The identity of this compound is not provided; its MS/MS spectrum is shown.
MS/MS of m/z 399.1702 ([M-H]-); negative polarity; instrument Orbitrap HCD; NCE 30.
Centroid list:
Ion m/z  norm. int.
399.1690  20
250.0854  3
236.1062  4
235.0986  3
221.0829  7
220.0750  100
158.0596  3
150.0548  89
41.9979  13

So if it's [M-H]-, the molecule itself is 399.1702 + 1.0073 = 400.1775 Da.
The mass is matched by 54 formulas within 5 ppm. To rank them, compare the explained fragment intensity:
C19H25N6O2P -0.5 ppm, 100%
C18H21FN8O2 +0.8 ppm, 100%
C25H24N2O3 -3.0 ppm, 100%
C20H25ClN6O -0.9 ppm, 60%
C21H20N8O +3.7 ppm, 58%
Candidate C25H24N2O3 preferred (-3.0 ppm, RDBE 15); candidates such as C19H25N6O2P achieve the same coverage only with more heteroatom kinds.
Key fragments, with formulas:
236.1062 C16H14NO-, loss of C9H9NO2
221.0829 C15H11NO-, loss of C10H12NO2
220.0750 C15H10NO-, loss of C10H13NO2
150.0548 C8H8NO2-, loss of C17H15NO
41.9979 CNO-, loss of C24H23NO2; cyanate
Which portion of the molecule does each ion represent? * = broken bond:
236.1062 *C(c1ccc(OC)cc1)c1c[nH]c2ccccc12
221.0829 *Oc1ccc(C(*)c2c[nH]c3ccccc23)cc1
220.0750 *Oc1ccc(C(*)c2c[nH]c3ccccc23)cc1
150.0548 *NC(=O)c1ccc(OC)cc1
Structural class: Alkaloids and derivatives / Amaryllidaceae alkaloids
Everything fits COc1ccc(C(=O)NCC(c2ccc(OC)cc2)c2c[nH]c3ccccc23)cc1, a C25H24N2O3 molecule.
